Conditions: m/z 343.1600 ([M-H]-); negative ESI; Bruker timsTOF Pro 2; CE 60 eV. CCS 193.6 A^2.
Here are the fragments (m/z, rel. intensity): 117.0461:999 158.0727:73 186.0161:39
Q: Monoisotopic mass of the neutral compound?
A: 344.1671
Q: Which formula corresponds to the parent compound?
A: C18H24N4OS
Q: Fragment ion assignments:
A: 158.0727 C9H8N3-
Q: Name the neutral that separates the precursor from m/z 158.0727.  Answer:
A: C9H15NOS
Q: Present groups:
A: amide; thioether; benzene ring; pyrimidine
Q: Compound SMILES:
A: CC(SCc1nc(N)c2ccccc2n1)C(=O)N1CCCCCC1
Q: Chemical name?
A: 2-{[(4-aminoquinazolin-2-yl)methyl]sulfanyl}-1-(azepan-1-yl)propan-1-one
